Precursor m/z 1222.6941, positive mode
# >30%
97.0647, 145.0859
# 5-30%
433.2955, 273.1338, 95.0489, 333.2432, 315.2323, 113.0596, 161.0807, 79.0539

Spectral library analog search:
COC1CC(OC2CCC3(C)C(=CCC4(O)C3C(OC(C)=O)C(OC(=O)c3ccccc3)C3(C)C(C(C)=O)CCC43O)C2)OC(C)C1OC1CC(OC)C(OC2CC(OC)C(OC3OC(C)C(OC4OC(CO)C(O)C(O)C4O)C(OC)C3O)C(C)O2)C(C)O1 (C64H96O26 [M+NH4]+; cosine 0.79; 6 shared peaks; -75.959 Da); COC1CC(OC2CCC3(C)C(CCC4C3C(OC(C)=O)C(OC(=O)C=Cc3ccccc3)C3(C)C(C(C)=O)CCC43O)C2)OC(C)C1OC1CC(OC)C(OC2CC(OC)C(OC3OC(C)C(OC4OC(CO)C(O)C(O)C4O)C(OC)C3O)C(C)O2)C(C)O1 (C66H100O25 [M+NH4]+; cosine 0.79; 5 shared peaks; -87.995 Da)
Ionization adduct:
[M+NH4]+
Write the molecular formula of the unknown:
C60H100O24
What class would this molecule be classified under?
Steroids and steroid derivatives / Steroidal glycosides
SMILES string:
CC=C(C)C(=O)OC(C)C1CCC2(O)C3CCC4CC(OC5CC(OC)C(OC6CC(OC)C(OC7CC(OC)C(OC8OC(C)C(OC9OC(CO)C(O)C(O)C9O)C(OC)C8O)C(C)O7)C(C)O6)C(C)O5)CCC4(C)C3C(O)C(O)C12C
Instrument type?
Orbitrap ID-X
CE:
merged NCE 15/20/60
